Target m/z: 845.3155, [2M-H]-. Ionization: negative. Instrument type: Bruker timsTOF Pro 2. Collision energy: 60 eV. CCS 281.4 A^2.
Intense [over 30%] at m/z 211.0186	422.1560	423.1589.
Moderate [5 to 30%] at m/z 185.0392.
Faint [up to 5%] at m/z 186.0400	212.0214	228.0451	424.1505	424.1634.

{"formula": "C23H25N3O3S", "precursor_ion": "C46H49N6O6S2-", "groups": "sulfonamide, urea, benzene ring", "smiles": "N(Cc1cccc(S(N)(=O)=O)c1)C(=O)NCCC(c1ccccc1)c1ccccc1"}
